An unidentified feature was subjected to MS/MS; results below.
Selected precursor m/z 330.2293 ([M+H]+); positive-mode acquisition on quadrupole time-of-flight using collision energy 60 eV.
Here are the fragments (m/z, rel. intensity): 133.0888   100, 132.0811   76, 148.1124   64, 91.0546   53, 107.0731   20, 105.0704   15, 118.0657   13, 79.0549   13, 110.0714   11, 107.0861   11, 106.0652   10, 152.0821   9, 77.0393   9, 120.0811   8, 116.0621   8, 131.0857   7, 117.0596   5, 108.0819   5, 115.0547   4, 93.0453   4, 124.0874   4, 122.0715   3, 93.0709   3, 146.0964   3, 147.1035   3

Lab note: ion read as [M+H]+, so M = 330.2293 - 1.0073 = 329.2220 Da.
My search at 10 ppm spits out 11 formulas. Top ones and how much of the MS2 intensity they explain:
C18H27N5O +1.4 ppm, 99%
C15H28FN5O2 -2.1 ppm, 78%
C16H32N3O2P -3.6 ppm, 76%
C15H31N5OS -8.8 ppm, 75%
C18H32FNOS +9.6 ppm, 70%
The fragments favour C18H27N5O (+1.4 ppm; RDBE 8).
Assigned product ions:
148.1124 C10H14N+, loss of C8H14N4O
133.0888 C9H11N+, loss of C9H17N4O
132.0811 C9H10N+, loss of C9H18N4O
118.0657 C8H8N+, loss of C10H20N4O
107.0731 C7H9N+, loss of C11H19N4O
105.0704 C8H9+, loss of C10H19N5O
91.0546 C7H7+, loss of C11H21N5O
Parts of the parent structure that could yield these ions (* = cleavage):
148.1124 *Cc1ccc(C(C)C)nc1C
133.0888 *c1ccc(C(C)C)nc1C
132.0811 *c1ccc(C(C)C)nc1C
107.0731 *Cc1ccc(*)nc1C
With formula C18H27N5O, the structure that explains the spectrum is Cc1nc(C(C)C)ccc1CN(C)CC1OCCC1c1ncn[nH]1.
